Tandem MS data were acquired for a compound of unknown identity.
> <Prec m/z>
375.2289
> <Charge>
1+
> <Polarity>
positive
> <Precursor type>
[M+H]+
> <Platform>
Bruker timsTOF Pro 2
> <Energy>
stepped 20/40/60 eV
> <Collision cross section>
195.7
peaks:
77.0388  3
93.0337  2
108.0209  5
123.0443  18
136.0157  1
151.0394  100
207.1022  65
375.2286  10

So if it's [M+H]+, the molecule itself is 375.2289 - 1.0073 = 374.2216 Da.
Entry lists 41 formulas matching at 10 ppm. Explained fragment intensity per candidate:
C21H30N2O4 +2.8 ppm, 100%
C16H31ClN6O2 +5.1 ppm, 100%
C15H31N6O3P +5.6 ppm, 100%
C14H27FN8O3 +7.0 ppm, 100%
C18H32ClFN4O -8.7 ppm, 100%
Parsimony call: C21H30N2O4 (+2.8 ppm, RDBE 8) beats C16H31ClN6O2, which covers the fragments equally but needs more heteroatom kinds.
My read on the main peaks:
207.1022 C12H15O3+, loss of C9H16N2O
151.0394 C8H7O3+, loss of C13H24N2O
123.0443 C7H7O2+, loss of C14H24N2O2
Substructures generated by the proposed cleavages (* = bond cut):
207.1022 *C(=O)c1ccc(OCC(C)C)c(OC)c1
151.0394 *Oc1ccc(C(*)=O)cc1OC
123.0443 *Oc1ccc(*)cc1OC
Our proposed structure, COc1cc(C(=O)N2CCCN(C(=O)C3CC3)CC2)ccc1OCC(C)C, matches the formula C21H30N2O4.
